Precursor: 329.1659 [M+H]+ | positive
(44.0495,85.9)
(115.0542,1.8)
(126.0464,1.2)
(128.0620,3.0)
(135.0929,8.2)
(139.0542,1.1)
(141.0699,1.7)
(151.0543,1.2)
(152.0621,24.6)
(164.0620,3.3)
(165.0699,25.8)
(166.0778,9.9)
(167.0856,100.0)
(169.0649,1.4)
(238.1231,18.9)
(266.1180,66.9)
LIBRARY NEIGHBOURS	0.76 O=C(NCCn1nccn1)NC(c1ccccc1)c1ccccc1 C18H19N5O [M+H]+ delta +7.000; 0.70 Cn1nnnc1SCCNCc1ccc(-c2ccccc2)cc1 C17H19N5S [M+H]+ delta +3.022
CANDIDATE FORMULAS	C19H21FN2O2 (-0.3 ppm), C10H24N4O8 (-2.4 ppm), C22H20N2O (+3.2 ppm), C14H21F5N2O (+3.7 ppm); 21 CHNOPSFCl formulas within 5 ppm
FORMULA	C19H21FN2O2
SMILES	CC(NC(=O)C(c1ccccc1)c1ccccc1)C(=O)NCCF
INSTRUMENT	Orbitrap ID-X, MSn scans merged into one pseudo-MS2
COLLISION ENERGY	stepped or merged NCE 15/20/40/60
